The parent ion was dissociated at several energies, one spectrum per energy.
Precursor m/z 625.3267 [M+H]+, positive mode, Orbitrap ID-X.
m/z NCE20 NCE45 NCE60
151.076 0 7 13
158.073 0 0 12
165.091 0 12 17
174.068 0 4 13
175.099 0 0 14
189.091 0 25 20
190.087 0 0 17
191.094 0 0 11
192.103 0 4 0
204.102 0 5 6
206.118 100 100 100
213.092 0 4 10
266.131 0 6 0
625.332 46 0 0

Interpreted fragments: 206.118 C12H16NO2+; 191.094 C11H13NO2+; 190.087 C11H12NO2+; 189.091 C12H13O2+; 175.099 C11H13NO+; 174.068 C11H10O2+; 165.091 C10H13O2+; 158.073 C11H10O+. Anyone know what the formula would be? C38H44N2O6. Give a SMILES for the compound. c1c(OC)c(OC)cc2c1C(Cc1ccc(O)c(Oc3ccc(CC4c5cc(OC)c(OC)cc5CCN4C)cc3)c1)N(C)CC2. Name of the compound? Dauricine. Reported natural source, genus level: Menispermum.
